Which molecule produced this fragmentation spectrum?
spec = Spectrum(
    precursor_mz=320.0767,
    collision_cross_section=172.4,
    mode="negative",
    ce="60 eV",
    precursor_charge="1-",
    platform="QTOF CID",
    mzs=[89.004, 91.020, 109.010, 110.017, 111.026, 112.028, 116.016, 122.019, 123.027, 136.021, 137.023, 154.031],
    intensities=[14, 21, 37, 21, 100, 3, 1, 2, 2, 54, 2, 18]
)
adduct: [M-H]-
formula: C16H16FNO3S
smiles: O=C(c1ccc(F)cc1O)N1CC(CO)C(c2ccsc2)C1
name: 5-fluoro-2-[(3S,4R)-3-(hydroxymethyl)-4-(thiophen-3-yl)pyrrolidine-1-carbonyl]phenol
